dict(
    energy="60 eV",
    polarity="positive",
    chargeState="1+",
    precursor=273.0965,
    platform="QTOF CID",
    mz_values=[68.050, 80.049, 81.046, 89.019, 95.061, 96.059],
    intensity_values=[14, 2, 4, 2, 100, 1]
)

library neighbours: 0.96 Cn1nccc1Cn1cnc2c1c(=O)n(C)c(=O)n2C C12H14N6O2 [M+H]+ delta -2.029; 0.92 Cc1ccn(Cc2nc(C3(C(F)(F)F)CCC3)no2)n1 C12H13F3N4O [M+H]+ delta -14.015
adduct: [M+H]+
neutral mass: 272.0885
candidate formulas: C11H11F3N4O (+2.7 ppm), C9H16F3N2O2P (-3.4 ppm), C13H17FO3S (+3.6 ppm), C8H15F3N4OS (-9.7 ppm); 32 CHNOPSFCl formulas within 10 ppm
formula: C11H11F3N4O
groups: pyrazole; trifluoromethyl
smiles: Cn1cc(Cc2nc(C3(C(F)(F)F)CC3)no2)cn1
name: 5-[(1-methyl-1H-pyrazol-4-yl)methyl]-3-[1-(trifluoromethyl)cyclopropyl]-1,2,4-oxadiazole
